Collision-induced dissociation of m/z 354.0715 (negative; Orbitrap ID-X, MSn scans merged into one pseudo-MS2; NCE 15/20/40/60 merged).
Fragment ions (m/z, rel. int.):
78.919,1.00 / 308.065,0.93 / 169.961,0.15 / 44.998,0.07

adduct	[M+HCOO]-
fragments	308.065 C15H19BrNO-; 169.961 C6H5BrN-; 78.919 Br-
neutral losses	CH2O2 (formic acid from the adduct) to 308.065
diagnostic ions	78.919 = bromide
formula	C15H20BrNO
name	N-(3-bromophenyl)-3-cyclohexylpropanamide
smiles	O=C(CCC1CCCCC1)Nc1cccc(Br)c1
